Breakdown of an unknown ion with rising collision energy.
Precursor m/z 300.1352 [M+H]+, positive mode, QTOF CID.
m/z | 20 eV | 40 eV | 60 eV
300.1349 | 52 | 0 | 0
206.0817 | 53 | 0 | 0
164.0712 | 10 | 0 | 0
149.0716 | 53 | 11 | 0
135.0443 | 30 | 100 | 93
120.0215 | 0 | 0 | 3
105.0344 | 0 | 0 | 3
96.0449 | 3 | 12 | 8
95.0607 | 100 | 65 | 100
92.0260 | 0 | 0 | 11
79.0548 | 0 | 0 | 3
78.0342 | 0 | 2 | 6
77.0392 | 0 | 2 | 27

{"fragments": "206.0817 C11H12NO3+; 164.0712 C9H10NO2+; 149.0716 C8H9N2O+; 135.0443 C8H7O2+; 95.0607 C5H7N2+; 77.0392 C6H5+", "formula": "C16H17N3O3", "smiles": "COc1ccccc1C(=O)NCCC(=O)Nc1ccncc1"}
